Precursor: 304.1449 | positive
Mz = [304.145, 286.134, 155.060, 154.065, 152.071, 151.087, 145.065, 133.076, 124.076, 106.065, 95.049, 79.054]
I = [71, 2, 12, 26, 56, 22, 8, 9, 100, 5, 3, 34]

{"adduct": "[M+H]+", "formula": "C19H17N3O", "fragments": "154.065 C11H8N+, 151.087 C8H11N2O+, 133.076 C8H9N2+, 106.065 C7H8N+", "rdbe": "13", "groups": "amide, benzene ring, pyridine", "smiles": "CCc1ccc(C(=O)NN=Cc2cccc3ccccc23)nc1", "instrument": "Orbitrap ID-X", "collision_energy": "merged NCE 20/30/60"}
